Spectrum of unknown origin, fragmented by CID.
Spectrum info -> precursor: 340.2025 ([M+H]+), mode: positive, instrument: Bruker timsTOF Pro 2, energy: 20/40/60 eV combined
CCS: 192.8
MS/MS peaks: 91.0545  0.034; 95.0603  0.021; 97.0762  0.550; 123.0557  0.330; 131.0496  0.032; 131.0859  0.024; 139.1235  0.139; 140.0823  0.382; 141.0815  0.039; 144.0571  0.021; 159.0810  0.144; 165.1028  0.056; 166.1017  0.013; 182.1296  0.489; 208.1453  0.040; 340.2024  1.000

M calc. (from [M+H]+): 340.2025 - 1.0073 = 339.1952 Da
My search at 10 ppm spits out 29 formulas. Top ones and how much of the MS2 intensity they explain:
C20H25N3O2 +1.6 ppm, 98%
C17H26FN3O3 -1.8 ppm, 98%
C10H26FN9OS -3.8 ppm, 78%
C13H22FN9O +6.2 ppm, 98%
C17H29N3O2S -8.3 ppm, 98%
Tie-break: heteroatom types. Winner C20H25N3O2 (+1.6 ppm, RDBE 10); runner-up C17H26FN3O3 needs more element kinds.
Main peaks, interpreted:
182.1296 C9H16N3O+, loss of C11H10O
165.1028 C9H13N2O+, loss of C11H13NO
159.0810 C11H11O+, loss of C9H15N3O
140.0823 C6H10N3O+, loss of C14H16O
139.1235 C8H15N2+, loss of C12H11NO2
123.0557 C6H7N2O+, loss of C14H19NO
97.0762 C5H9N2+, loss of C15H17NO2
With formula C20H25N3O2, the structure that explains the spectrum is CCCn1nc(C)c(C(=O)NC(C)c2oc3ccccc3c2C)c1C.
A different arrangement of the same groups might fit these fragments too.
